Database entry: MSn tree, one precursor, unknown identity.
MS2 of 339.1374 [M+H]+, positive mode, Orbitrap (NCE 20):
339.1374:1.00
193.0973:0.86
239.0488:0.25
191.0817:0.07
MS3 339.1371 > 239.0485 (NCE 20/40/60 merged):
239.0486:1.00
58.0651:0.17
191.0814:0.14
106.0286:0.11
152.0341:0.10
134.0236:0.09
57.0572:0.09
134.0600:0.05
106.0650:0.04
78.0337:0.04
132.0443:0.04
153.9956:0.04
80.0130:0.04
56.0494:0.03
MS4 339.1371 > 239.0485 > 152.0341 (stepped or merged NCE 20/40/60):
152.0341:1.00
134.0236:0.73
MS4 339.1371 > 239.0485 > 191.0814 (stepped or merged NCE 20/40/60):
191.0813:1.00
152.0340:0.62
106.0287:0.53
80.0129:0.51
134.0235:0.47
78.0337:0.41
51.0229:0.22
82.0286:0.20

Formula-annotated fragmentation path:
C16H23N2O4S+ -(C6H12O)-> C10H11N2O3S+ -(OS)-> C10H11N2O2+
Formula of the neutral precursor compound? C16H22N2O4S. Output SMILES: C1CCCC(S(=O)(=O)Nc2ccc3c(c2)C(=O)N(C)CCO3)C1.
